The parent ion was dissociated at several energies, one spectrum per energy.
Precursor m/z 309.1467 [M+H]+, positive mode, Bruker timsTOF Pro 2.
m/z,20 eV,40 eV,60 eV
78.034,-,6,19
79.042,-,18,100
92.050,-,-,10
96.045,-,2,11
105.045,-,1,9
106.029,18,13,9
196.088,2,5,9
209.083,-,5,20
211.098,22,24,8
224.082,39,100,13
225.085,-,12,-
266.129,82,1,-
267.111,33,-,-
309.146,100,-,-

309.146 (C16H17N6O+) dominates at low energy and 79.042 (C5H5N+) at high energy.
Q: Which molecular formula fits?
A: C16H16N6O
Q: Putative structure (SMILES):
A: CC(C)n1nnnc1-c1ccccc1NC(=O)c1ccncc1
Q: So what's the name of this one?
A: N-{2-[1-(propan-2-yl)-1H-1,2,3,4-tetrazol-5-yl]phenyl}pyridine-4-carboxamide
